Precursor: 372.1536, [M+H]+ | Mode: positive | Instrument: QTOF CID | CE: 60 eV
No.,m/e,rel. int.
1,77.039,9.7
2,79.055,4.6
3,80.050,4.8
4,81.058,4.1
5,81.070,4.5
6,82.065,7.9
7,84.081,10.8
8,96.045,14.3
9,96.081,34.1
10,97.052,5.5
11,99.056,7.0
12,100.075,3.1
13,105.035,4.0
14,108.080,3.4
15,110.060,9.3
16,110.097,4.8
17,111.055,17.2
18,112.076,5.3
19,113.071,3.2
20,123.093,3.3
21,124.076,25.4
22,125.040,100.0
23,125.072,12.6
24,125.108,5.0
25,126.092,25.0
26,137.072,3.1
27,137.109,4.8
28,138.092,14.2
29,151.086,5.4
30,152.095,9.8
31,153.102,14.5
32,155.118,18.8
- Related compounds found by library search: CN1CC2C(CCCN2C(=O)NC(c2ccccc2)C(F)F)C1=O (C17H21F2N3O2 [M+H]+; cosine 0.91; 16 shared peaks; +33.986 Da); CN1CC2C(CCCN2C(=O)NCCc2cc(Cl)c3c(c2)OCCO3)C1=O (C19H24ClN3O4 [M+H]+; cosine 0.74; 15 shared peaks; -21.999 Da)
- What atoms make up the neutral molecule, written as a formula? C17H20F3N3O3
- What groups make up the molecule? lactam; urea; benzene ring; piperidine; aryl fluoride
- Predicted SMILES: CN1CC2C(CCCN2C(=O)NCc2ccc(OC(F)F)c(F)c2)C1=O
